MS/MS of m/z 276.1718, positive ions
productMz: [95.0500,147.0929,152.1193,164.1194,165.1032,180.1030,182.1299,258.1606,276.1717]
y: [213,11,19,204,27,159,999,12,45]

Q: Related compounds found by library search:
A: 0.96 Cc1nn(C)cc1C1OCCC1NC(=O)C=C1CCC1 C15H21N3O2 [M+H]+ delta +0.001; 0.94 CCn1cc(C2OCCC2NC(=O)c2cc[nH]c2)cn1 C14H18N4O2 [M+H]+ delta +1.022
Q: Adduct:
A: [M+H]+
Q: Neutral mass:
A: 275.1634
Q: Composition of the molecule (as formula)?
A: C15H21N3O2
Q: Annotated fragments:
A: 182.1299 C9H16N3O+, 164.1194 C9H14N3+, 95.0500 C6H7O+
Q: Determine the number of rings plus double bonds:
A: 7
Q: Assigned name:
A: 2-cyclobutylidene-N-[(2R,3S)-2-(1,5-dimethyl-1H-pyrazol-4-yl)oxolan-3-yl]acetamide
Q: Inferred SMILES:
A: Cc1c(C2OCCC2NC(=O)C=C2CCC2)cnn1C
Q: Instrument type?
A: Bruker timsTOF Pro 2
Q: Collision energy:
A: 20 eV
